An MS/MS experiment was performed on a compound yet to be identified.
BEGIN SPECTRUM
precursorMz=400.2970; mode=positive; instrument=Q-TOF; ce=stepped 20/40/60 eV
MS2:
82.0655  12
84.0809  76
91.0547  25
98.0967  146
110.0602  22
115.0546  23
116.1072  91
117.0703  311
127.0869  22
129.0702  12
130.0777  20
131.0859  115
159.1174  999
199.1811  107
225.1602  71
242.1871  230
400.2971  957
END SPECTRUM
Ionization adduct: [M+H]+
Give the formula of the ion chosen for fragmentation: C24H38N3O2+
Assigned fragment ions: 242.1871 C12H24N3O2+, 199.1811 C11H23N2O+, 159.1174 C12H15+, 131.0859 C10H11+, 117.0703 C9H9+, 116.1072 C6H14NO+, 98.0967 C6H12N+, 84.0809 C5H10N+
Neutral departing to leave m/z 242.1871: C12H14
MolecularFormula: C24H37N3O2
Structure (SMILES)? C1CCN(CCOC2CCN(C(=O)NC(C)c3ccc4c(c3)CCCC4)CC2)C1
